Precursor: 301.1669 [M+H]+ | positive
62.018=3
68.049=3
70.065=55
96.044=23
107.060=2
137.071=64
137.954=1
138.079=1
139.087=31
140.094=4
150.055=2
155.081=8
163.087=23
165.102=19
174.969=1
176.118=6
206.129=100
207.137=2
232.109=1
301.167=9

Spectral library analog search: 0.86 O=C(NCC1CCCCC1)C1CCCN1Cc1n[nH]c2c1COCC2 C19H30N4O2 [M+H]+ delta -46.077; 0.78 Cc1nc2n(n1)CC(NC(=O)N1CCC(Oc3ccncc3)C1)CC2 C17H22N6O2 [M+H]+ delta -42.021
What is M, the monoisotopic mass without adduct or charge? 300.1586
Give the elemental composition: C16H20N4O2
What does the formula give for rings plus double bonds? 9
Output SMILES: c1cncc(OC2CCN(Cc3n[nH]c4c3COCC4)C2)c1
Instrument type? Orbitrap ID-X
Which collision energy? 30% (normalized)
